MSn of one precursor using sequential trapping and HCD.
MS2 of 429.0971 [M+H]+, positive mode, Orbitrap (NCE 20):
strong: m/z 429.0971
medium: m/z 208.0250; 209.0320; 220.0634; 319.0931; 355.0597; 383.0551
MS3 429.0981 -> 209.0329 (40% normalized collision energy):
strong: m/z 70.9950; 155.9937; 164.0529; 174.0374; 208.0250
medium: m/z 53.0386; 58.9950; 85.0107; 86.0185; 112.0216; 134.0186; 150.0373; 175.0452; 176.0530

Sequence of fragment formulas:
C18H25N2O4S3+ -(C8H14NO4S)-> C10H11NS2+
Proposed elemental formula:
C18H24N2O4S3
Class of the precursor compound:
Organoheterocyclic compounds > Piperidines > Piperidinecarboxylic acids and derivatives
Best-matching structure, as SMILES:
c1c(-c2nc(C)c(C)s2)sc(C)c1S(=O)(=O)N1CCCC(C(=O)OCC)C1
Any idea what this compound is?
ETHYL 1-{[5-(4,5-DIMETHYL-1,3-THIAZOL-2-YL)-2-METHYLTHIOPHEN-3-YL]SULFONYL}PIPERIDINE-3-CARBOXYLATE
